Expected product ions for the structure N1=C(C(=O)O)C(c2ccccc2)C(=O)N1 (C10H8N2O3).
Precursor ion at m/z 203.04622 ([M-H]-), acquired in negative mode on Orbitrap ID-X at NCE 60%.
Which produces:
strong (>30%): 41.99808 [CNO-] 116.05001 [C8H6N-] 117.03403 [C8H5O-]
medium (5-30%): 115.04222 [C8H5N-]
weak (<5%): 41.01407 [CHN2-] 141.04518 [C9H5N2-]
